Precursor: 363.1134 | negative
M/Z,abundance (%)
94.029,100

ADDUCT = [M+HCOO]-
FORMULA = C15H18N4O2S
PRECURSOR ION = C16H19N4O4S-
FRAGMENTS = 94.029 C5H4NO-
SMILES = c1cncc(OCCNC(=O)NC(c2nccs2)C2CC2)c1
INSTRUMENT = Bruker timsTOF Pro 2
COLLISION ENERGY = 40 eV
CCS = 188.3
